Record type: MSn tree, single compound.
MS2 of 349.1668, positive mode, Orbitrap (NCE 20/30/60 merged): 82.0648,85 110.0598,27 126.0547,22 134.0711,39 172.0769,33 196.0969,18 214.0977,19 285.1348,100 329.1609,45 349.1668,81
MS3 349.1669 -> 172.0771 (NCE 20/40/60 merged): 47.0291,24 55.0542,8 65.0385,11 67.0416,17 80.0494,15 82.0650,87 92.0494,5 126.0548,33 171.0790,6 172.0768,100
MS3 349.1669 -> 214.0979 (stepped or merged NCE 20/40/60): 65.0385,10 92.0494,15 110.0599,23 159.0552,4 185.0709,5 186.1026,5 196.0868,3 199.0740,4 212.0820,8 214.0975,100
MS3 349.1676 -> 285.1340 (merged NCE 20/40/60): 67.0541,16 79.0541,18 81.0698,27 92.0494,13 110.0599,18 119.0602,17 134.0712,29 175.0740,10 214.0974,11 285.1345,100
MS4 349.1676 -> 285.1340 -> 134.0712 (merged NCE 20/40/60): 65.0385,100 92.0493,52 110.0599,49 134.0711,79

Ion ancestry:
C17H22FN4O3+ -(C9H11N3O)-> C8H11FNO2+
C17H22FN4O3+ -(C5H10FNO2)-> C12H12N3O+
C17H22FN4O3+ -(C2H5FO)-> C15H17N4O2+ -(C8H9NO2)-> C7H8N3+
Adduct	[M+H]+
Formula	C17H21FN4O3
Smiles	c1cc(C)nc(-c2noc(CC3CCN(C(=O)OCCF)CC3)n2)c1
